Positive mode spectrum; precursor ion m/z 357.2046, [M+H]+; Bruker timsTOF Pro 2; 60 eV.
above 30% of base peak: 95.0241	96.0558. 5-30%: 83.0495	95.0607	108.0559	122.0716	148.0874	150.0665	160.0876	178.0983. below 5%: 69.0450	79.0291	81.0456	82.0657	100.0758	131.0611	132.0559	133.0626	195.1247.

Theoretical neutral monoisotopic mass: 356.1961. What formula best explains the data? C18H24N6O2. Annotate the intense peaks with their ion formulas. 108.0559 C5H6N3+; 96.0558 C4H6N3+; 95.0241 C4H3N2O+. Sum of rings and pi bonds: 10. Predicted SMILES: O=C(NC1CCOCC1Nc1ccncn1)c1ccnn1C1CCCC1. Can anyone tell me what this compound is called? 1-cyclopentyl-N-[(3S,4S)-3-[(pyrimidin-4-yl)amino]oxan-4-yl]-1H-pyrazole-5-carboxamide.
